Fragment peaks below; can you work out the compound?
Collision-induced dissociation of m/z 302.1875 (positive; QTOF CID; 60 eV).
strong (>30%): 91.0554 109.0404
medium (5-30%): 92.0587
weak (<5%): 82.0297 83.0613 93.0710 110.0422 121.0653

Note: [M+H]+ assumed; M = 302.1875 - 1.0073 = 301.1802 Da.
Mass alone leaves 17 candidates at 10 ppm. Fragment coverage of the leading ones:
C14H24FN3O3 +0.2 ppm, 98%
C17H23N3O2 +4.0 ppm, 98%
C14H27N3O2S -7.2 ppm, 98%
Parsimony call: C17H23N3O2 (+4.0 ppm, RDBE 8) beats C14H24FN3O3, which covers the fragments equally but needs more heteroatom kinds.
Fragments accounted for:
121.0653 C8H9O+, loss of C9H15N3O
109.0404 C5H5N2O+, loss of C12H19NO
91.0554 C7H7+, loss of C10H17N3O2; benzyl/tropylium
Everything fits N-[1-(2-methoxyphenyl)-3-methylbutan-2-yl]-1-methyl-1H-pyrazole-4-carboxamide, C17H23N3O2, SMILES COc1ccccc1CC(NC(=O)c1cnn(C)c1)C(C)C.
